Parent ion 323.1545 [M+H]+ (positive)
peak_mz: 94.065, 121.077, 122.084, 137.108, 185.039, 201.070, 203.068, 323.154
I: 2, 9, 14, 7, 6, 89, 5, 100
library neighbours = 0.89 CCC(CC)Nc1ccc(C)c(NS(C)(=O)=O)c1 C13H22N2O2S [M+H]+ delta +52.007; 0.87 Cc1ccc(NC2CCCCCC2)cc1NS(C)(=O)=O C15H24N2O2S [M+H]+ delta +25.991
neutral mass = 322.1463
formula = C15H22N4O2S
fragments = 201.070 C8H13N2O2S+, 137.108 C8H13N2+, 122.084 C7H10N2+, 121.077 C7H9N2+
groups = sulfonamide, pyridine, pyrazole
smiles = CCc1nn(C)c(CC)c1S(=O)(=O)N(C)c1cccc(C)n1
name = 3,5-diethyl-N,1-dimethyl-N-(6-methylpyridin-2-yl)-1H-pyrazole-4-sulfonamide
instrument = Bruker timsTOF Pro 2
collision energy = 20 eV
ccs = 171.2
